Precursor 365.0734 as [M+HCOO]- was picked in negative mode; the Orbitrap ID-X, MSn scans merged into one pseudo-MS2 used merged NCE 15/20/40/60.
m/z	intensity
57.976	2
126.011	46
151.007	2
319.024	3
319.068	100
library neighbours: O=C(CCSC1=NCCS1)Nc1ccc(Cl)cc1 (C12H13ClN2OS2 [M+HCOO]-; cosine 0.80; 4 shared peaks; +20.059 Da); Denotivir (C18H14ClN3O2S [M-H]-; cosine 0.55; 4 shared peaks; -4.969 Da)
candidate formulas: C16H17ClN2OS (+0.6 ppm), C9H17FO11 (-0.9 ppm), C15H19Cl2FO2 (+1.8 ppm), C8H21ClN4O3S2 (+2.6 ppm), C11H17ClF4N2S (+4.6 ppm); 36 CHNOPSFCl formulas within 5 ppm
formula: C16H17ClN2OS
precursor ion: C17H18ClN2O3S-
fragments: 319.068 C16H16ClN2OS-, 126.011 C6H5ClN-
neutral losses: CH2O2 (formic acid from the adduct) to 319.068
smiles: COc1ccc(CCNC(=S)Nc2cccc(Cl)c2)cc1
